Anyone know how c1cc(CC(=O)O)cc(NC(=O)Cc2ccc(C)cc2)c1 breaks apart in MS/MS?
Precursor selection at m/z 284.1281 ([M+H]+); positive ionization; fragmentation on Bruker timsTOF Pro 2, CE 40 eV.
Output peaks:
LARGE (over 30%):
106.067 [C7H8N+] / 105.070 [C8H9+]
MEDIUM (5 to 30%):
210.129 [C15H16N+] / 180.091 / 178.078 / 134.061 [C8H8NO+] / 91.055 [C7H7+] / 79.054 [C6H7+] / 77.039 [C6H5+]
SMALL (up to 5%):
195.104 / 194.099 [C14H12N+] / 193.099 / 165.071 / 146.061 [C9H8NO+] / 132.057 [C9H8O+] / 103.055 [C8H7+]
CCS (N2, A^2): 167.8
